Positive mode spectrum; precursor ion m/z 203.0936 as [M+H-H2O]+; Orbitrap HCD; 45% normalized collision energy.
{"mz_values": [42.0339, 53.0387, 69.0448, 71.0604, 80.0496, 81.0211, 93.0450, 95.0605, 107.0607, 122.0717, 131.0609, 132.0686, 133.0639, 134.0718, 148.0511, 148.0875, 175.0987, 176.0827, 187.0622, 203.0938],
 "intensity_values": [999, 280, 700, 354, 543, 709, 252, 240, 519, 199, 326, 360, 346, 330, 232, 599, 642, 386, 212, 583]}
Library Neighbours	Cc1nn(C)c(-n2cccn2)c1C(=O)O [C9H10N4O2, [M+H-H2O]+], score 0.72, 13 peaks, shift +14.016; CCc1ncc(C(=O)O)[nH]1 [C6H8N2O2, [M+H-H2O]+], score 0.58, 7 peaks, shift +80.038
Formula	C10H12N4O2
Fragments	175.0987 C9H11N4+, 80.0496 C5H6N+, 69.0448 C3H5N2+
Smiles	Cc1cnn(-c2c(C(=O)O)c(C)nn2C)c1
